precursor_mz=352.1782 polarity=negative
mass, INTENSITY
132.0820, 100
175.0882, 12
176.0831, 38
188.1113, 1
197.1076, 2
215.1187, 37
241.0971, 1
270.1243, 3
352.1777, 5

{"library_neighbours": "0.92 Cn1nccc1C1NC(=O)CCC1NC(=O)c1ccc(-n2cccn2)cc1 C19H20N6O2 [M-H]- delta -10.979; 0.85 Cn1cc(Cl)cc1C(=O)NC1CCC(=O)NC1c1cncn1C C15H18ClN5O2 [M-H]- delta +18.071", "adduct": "[M-H]-", "formula": "C19H23N5O2", "fragments": "215.1187 C13H15N2O-, 176.0831 C9H10N3O-, 175.0882 C10H11N2O-, 132.0820 C9H10N-", "groups": "amide, lactam, pyridine, pyrazole", "name": "6-cyclopropyl-2-methyl-N-[(2R,3R)-2-(1-methyl-1H-pyrazol-5-yl)-6-oxopiperidin-3-yl]pyridine-3-carboxamide", "smiles": "Cc1nc(C2CC2)ccc1C(=O)NC1CCC(=O)NC1c1ccnn1C", "instrument": "Bruker timsTOF Pro 2", "collision_energy": "40 eV", "ccs": "191.9"}
